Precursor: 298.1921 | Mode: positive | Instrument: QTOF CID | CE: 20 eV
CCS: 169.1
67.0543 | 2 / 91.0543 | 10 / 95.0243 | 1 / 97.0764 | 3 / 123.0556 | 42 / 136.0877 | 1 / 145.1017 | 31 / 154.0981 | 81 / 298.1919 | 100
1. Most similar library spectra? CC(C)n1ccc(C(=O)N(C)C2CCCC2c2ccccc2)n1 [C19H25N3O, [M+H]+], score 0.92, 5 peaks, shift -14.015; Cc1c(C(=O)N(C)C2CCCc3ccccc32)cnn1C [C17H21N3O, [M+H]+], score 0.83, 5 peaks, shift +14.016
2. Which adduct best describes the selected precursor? [M+H]+
3. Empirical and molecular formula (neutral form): C18H23N3O
4. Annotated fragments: 154.0981 C7H12N3O+; 145.1017 C11H13+; 123.0556 C6H7N2O+; 91.0543 C7H7+
5. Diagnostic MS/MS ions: 91.0543 = benzyl/tropylium
6. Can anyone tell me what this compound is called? 1-ethyl-N-methyl-N-(2-phenylcyclopentyl)-1H-pyrazole-4-carboxamide
7. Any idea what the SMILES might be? CCn1cc(C(=O)N(C)C2CCCC2c2ccccc2)cn1
